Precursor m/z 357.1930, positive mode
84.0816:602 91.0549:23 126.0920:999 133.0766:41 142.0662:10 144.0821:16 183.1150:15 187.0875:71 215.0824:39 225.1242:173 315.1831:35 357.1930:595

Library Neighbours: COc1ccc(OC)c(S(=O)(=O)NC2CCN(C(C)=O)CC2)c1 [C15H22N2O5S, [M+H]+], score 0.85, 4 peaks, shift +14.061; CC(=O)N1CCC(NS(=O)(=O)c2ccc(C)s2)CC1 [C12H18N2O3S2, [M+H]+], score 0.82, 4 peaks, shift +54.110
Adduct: [M+H]+
Neutral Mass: 356.1848
Candidate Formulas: C19H24N4O3 (+2.5 ppm), C15H28F3N2O2P (+4.7 ppm), C12H21FN10O2 (+6.8 ppm), C17H34Cl2O3 (-7.8 ppm); 48 CHNOPSFCl formulas within 10 ppm
Formula: C19H24N4O3
Fragments: 215.0824 C12H11N2O2+, 187.0875 C11H11N2O+, 133.0766 C8H9N2+, 126.0920 C7H12NO+, 84.0816 C5H10N+
Groups: amide; benzene ring; piperidine
Smiles: CC(=O)N1CCC(NC(=O)CCc2nc(-c3ccc(C)cc3)no2)CC1
Instrument: Bruker timsTOF Pro 2
Collision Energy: stepped 20/40/60 eV
Ccs: 180.3
